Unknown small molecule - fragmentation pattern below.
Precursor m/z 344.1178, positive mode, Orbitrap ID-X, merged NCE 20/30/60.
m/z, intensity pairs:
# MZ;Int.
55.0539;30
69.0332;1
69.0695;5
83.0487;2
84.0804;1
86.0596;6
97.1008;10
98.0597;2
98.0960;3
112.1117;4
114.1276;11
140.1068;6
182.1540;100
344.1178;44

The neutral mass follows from [M+H]+ as 344.1178 - 1.0073 = 343.1105 Da.
Elemental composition C17H23Cl2NO2 (-0.2 ppm, RDBE 6), picked from 32 formulas within 5 ppm.
Explained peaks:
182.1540 C11H20NO+, loss of C6H4Cl2O
114.1276 C7H16N+, loss of C10H8Cl2O2
97.1008 C7H13+, loss of C10H11Cl2NO2
86.0596 C4H8NO+, loss of C13H16Cl2O
55.0539 C4H7+, loss of C13H17Cl2NO2
Rough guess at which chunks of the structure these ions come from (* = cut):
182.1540 *CCCC(=O)N1CC(C)CC(C)C1
114.1276 *N1CC(C)CC(C)C1
97.1008 *CC(C)CC(C)C*
Hence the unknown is CC1CC(C)CN(C(=O)CCCOc2ccc(Cl)cc2Cl)C1, corresponding to C17H23Cl2NO2.
